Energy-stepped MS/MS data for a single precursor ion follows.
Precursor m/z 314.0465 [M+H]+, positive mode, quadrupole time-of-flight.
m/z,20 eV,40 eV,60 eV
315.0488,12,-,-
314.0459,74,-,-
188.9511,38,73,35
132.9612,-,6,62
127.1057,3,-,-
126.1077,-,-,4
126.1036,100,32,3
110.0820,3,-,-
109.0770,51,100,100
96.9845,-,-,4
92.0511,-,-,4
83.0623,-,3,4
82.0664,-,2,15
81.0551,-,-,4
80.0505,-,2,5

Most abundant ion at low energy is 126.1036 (C6H12N3+); at high energy it is 109.0770 (C6H9N2+).
Anyone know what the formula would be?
C13H13Cl2N3O2
Enter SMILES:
Cn1cc(CCNC(=O)c2c(O)cc(Cl)cc2Cl)cn1
